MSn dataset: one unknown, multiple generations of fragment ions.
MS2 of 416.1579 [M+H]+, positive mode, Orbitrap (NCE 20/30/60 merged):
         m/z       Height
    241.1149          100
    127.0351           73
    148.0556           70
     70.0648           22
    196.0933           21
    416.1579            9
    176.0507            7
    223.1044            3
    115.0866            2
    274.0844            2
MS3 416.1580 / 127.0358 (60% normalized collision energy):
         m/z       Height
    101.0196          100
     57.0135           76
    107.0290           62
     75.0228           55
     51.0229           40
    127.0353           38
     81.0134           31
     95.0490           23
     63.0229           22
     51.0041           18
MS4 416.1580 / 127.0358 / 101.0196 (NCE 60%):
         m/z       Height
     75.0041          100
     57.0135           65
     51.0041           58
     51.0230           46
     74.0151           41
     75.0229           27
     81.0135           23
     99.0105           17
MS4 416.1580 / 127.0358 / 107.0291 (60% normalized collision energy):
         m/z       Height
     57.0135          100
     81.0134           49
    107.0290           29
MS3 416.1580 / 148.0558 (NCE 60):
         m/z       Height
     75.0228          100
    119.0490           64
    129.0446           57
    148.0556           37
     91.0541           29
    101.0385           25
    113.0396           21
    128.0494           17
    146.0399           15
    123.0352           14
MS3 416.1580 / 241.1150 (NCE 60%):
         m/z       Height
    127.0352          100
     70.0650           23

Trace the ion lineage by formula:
C22H21F3N3O2+, minus C15H16FN3O2 gives C7H5F2+, minus C2H2 gives C5H3F2+
C22H21F3N3O2+, minus C15H16FN3O2 gives C7H5F2+, minus FH gives C7H4F+
C22H21F3N3O2+, minus C13H14F2N2O2 gives C9H7FN+
C22H21F3N3O2+, minus C10H6FNO gives C12H15F2N2O+
{"formula": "C22H20F3N3O2", "smiles": "O=C(Cc1c[nH]c2ccc(F)cc12)NC1CCCN(Cc2ccc(F)cc2F)C1=O"}
